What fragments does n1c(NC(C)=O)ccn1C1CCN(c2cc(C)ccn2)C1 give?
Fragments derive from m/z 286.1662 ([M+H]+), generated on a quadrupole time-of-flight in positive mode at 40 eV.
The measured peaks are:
+++ [over 30%]:
161.1081 [C10H13N2+]	146.0846 [C9H10N2+]
++ [5 to 30%]:
133.0771 [C8H9N2+]	92.0503 [C6H6N+]	159.0927 [C10H11N2+]	145.0773 [C9H9N2+]	144.0817 [C10H10N+]
+ [up to 5%]:
131.0614 [C8H7N2+]	132.0808 [C9H10N+]	121.0770 [C7H9N2+]	119.0614 [C7H7N2+]
CCS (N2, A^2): 162.2
